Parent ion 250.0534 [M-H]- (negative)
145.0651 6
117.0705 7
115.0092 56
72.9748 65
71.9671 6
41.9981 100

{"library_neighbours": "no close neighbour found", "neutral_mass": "251.0616", "formula": "C12H13NO3S", "precursor_ion": "C12H12NO3S-", "fragments": "145.0651 C10H9O-, 117.0705 C9H9-, 115.0092 C4H5NOS-, 72.9748 C2HOS-, 71.9671 C2OS-, 41.9981 CNO-", "diagnostic_ions": "41.9981 = cyanate", "smiles": "O=C(O)C1CSC(Cc2ccccc2)C(=O)N1", "instrument": "Orbitrap ID-X", "collision_energy": "NCE 60%"}
